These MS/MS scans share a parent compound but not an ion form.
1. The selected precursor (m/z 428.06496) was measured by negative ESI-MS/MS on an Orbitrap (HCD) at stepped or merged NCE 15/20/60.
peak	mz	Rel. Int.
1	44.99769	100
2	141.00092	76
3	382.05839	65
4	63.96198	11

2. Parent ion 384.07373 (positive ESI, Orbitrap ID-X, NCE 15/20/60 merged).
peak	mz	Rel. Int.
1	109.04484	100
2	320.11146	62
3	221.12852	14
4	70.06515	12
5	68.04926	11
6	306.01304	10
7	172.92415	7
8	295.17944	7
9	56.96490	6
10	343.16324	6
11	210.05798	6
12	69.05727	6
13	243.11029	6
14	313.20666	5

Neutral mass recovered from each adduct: 383.0668 from 428.06496 as [M+HCOO]-, 383.0665 from 384.07373 as [M+H]+.
formula: C17H18FNO4S2
fragments: from the [M+H]+ precursor, 210.05798 C10H12NO2S+; 109.04484 C7H6F+; 70.06515 C4H8N+; 69.05727 C4H7N+; 68.04926 C4H6N+
smiles: O=S(=O)(c1ccccc1)C1CCN(S(=O)(=O)Cc2cccc(F)c2)C1
